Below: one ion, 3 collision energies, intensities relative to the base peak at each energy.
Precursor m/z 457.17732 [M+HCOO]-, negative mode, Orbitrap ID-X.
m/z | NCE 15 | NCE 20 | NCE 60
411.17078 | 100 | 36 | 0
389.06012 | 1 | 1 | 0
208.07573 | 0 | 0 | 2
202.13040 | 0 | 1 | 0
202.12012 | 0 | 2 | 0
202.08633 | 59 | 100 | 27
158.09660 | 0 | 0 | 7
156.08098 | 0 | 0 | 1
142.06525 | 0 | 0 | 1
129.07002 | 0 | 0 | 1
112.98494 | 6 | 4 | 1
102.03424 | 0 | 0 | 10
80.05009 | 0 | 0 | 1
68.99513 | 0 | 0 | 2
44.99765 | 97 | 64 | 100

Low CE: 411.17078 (C26H23N2O3-) most intense. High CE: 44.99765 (CHO2-) most intense.
Determine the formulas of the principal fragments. 411.17078 C26H23N2O3-, 102.03424 C7H4N-, 44.99765 CHO2-
Which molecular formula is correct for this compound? C26H24N2O3
Compound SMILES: O=C1OC2(CCN(C(=O)NC(c3ccccc3)c3ccccc3)CC2)c2ccccc21
